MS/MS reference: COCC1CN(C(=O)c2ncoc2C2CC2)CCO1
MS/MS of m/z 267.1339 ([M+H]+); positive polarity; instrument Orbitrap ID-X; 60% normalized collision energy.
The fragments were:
strong (>30%): 53.038 [C4H5+] 80.049 [C5H6N+] 108.044 [C6H6NO+]
medium (5-30%): 69.033 [C4H5O+] 81.033 [C5H5O+] 96.044 [C5H6NO+] 154.050
weak (<5%): 41.038 [C3H5+] 71.049 [C4H7O+] 94.029 [C5H4NO+] 135.055 [C7H7N2O+] 136.039 [C7H6NO2+]
